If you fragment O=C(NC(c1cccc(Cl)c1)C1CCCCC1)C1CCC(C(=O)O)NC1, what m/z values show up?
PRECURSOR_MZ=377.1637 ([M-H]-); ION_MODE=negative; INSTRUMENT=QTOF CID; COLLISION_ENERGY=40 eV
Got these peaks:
m/z:
108.0821; 110.0607; 125.0167; 126.0564; 128.0724; 181.0303; 195.0464; 221.1659; 233.0612; 250.0888; 264.1164; 278.1319; 290.1316; 304.1480; 316.1468; 331.1589; 333.1739; 359.1540; 377.1645
intensity:
2; 3; 4; 3; 3; 12; 7; 3; 7; 37; 23; 16; 2; 3; 10; 3; 32; 4; 100
assignment:
C7H10N-; C6H8NO-; C7H6Cl-; C6H8NO2-; C6H10NO2-; -; -; C13H21N2O-; -; -; C15H19ClNO-; C16H21ClNO-; C17H21ClNO-; C18H23ClNO-; C19H23ClNO-; C19H24ClN2O-; C19H26ClN2O-; C20H24ClN2O2-; C20H26ClN2O3-
Collision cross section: 195.0
